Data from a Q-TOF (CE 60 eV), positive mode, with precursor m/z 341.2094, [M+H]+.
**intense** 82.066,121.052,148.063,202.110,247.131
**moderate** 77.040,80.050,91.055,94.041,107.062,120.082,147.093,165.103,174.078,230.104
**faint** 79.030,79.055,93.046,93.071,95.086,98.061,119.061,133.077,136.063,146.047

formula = C18H24N6O
groups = amide; aniline nitrogen; piperidine
smiles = O=C(NC(C1CC1)C1CC1)C1CCN(c2ccc3nncn3n2)CC1
